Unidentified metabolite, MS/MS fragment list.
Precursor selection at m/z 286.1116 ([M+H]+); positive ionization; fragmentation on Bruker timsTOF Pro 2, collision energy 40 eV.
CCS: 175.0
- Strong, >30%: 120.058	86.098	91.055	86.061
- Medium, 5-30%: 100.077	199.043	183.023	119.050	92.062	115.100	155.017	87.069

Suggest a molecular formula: C13H19NO4S. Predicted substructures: amide; benzene ring. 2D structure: c1cc(OC(C)C(=O)NCCC)ccc1S(C)(=O)=O. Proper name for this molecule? 2-(4-methanesulfonylphenoxy)-N-propylpropanamide.
